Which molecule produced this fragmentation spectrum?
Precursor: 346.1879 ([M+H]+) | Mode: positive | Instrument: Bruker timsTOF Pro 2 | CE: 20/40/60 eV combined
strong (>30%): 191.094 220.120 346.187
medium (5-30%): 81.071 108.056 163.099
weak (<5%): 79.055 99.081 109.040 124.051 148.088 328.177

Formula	C17H23N5O3
Smiles	CCC1CCC(C(=O)N2CC(C)(c3nnc(-c4cn(C)cn4)o3)C2)O1
